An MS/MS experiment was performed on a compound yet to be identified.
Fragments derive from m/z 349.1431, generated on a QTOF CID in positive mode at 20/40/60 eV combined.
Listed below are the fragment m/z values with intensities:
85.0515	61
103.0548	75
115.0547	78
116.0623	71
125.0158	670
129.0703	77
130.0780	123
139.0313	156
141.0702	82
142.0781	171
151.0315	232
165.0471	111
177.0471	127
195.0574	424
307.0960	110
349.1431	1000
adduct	[M+H]+
neutral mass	348.1353
diagnostic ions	125.0158 = chlorobenzyl
formula	C17H21ClN4O2
rdbe	9
smiles	CC(C)n1ncnc1NC(=O)C1(c2ccccc2Cl)CCOCC1
